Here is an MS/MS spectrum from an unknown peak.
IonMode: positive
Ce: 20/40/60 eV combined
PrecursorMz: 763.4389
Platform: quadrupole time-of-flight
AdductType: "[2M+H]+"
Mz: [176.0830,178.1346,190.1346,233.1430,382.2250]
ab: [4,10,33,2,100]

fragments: 382.2250 C21H28N5O2+; 190.1346 C11H16N3+; 178.1346 C10H16N3+; 176.0830 C9H10N3O+
formula: C21H27N5O2
smiles: CN1CCN(c2ccc(CNC(=O)NC3c4ccccc4CC3O)cn2)CC1
